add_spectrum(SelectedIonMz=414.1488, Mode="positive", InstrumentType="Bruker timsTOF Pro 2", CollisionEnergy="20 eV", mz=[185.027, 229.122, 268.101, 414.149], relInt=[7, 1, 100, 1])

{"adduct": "[M+H]+", "formula": "C21H23N3O4S", "rdbe": "12", "smiles": "CCOc1ccc(S(=O)(=O)N2CCCCC2c2nc(-c3ccccc3)no2)cc1", "name": "1-(4-ethoxybenzenesulfonyl)-2-(3-phenyl-1,2,4-oxadiazol-5-yl)piperidine"}
